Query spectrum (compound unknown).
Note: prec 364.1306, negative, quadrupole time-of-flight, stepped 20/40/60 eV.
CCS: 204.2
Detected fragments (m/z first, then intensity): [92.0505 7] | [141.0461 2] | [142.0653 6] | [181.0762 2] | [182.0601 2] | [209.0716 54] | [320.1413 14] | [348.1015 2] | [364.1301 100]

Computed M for [M-H]-: 364.1306 + 1.0073 = 365.1379
Mass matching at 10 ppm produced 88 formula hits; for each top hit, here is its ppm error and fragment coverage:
C20H19N3O4 +0.9 ppm, 100%
C13H19N9O2S -1.0 ppm, 100%
C17H20FN3O5 -2.3 ppm, 100%
C15H20ClN7O2 +3.2 ppm, 100%
C18H24NO5P -3.7 ppm, 100%
Tied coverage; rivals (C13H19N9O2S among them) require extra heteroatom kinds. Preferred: C20H19N3O4, +0.9 ppm, RDBE 13.
Formulas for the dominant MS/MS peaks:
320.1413 C19H18N3O2-, loss of carbon dioxide (CO2)
209.0716 C13H9N2O-, loss of C7H9NO3
92.0505 C6H6N-, loss of C14H12N2O4
Portions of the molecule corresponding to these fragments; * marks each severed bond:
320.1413 *C1(C)CCN(C(=O)c2cc(-c3ccco3)nn2-c2ccccc2)C1
209.0716 *c1cc(-c2ccco2)nn1-c1ccccc1
In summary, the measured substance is c1(-c2cc(C(=O)N3CCC(C)(C(=O)O)C3)n(-c3ccccc3)n2)ccco1, of composition C20H19N3O4.
